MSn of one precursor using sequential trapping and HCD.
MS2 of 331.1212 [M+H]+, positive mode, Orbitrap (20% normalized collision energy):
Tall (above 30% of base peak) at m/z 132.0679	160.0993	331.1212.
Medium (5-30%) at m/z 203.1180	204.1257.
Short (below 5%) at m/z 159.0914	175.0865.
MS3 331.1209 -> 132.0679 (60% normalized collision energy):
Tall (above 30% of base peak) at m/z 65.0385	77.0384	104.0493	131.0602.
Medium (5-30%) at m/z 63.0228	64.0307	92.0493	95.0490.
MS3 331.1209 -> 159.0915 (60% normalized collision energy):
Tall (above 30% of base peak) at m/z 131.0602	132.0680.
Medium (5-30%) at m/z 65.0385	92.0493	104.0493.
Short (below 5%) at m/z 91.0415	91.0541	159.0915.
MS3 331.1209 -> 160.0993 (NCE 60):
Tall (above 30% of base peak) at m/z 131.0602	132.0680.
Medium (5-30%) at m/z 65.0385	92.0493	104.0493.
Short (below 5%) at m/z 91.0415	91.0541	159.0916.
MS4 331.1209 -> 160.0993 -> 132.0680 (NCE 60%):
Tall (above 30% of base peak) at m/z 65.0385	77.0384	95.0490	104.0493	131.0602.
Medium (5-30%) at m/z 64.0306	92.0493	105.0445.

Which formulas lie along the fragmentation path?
C18H20ClN2O2+ -(C10H12ClO2)-> C8H8N2+
C18H20ClN2O2+ -(C8H9ClO2)-> C10H11N2+
C18H20ClN2O2+ -(C8H8ClO2)-> C10H12N2+ -(C2H4)-> C8H8N2+
Q: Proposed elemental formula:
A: C18H19ClN2O2
Q: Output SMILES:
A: CCOCCn1c(COc2ccc(Cl)cc2)nc2ccccc21
